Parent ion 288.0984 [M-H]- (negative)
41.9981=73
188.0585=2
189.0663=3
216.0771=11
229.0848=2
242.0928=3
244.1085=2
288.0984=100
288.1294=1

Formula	C14H15N3O4
Neutral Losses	CH2O2 (formic acid (or H2O + CO)) to 242.0928
Smiles	COc1cccc(-c2noc(N3CCCC3C(=O)O)n2)c1
Instrument	Orbitrap ID-X
Collision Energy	20% (normalized)
